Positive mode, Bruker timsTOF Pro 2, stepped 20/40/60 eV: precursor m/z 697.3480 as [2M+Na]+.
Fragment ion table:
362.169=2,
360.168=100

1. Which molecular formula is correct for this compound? C20H23N3O2
